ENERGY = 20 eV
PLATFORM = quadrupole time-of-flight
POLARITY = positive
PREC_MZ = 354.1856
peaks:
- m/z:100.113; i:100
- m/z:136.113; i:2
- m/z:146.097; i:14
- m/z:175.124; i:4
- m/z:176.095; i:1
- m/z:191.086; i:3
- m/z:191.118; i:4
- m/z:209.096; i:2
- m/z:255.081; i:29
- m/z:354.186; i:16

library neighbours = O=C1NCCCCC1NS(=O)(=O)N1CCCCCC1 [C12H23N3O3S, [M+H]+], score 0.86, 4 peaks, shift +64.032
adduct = [M+H]+
candidate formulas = C17H27N3O3S (+2.9 ppm), C14H25F2N3O5 (+5.9 ppm), C10H24FN9O2S (+7.2 ppm), C18H28NO4P (+7.7 ppm), C17H30ClF2NS (+7.8 ppm); 42 CHNOPSFCl formulas within 10 ppm
formula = C17H27N3O3S
fragments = 255.081 C11H15N2O3S+, 191.118 C11H15N2O+, 175.124 C11H15N2+, 146.097 C10H12N+, 100.113 C6H14N+
smiles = Cc1cc(C)c(NC(=O)CNS(=O)(=O)N2CCC(C)CC2)c(C)c1
name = 2-{[(4-methylpiperidin-1-yl)sulfonyl]amino}-N-(2,4,6-trimethylphenyl)acetamide
